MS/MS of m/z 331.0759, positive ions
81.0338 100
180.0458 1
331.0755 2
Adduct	[M+H]+
Candidate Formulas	C14H19O5PS (-1.4 ppm), C16H14N2O4S (+3.6 ppm), C9H14F3N4O4P (-5.6 ppm); 95 CHNOPSFCl formulas within 10 ppm
Formula	C16H14N2O4S
Fragments	81.0338 C5H5O+
Smiles	COC(=O)c1ccc2c(=O)n(Cc3ccco3)c(SC)nc2c1
Instrument	Bruker timsTOF Pro 2
Collision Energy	20 eV
Ccs	175.4
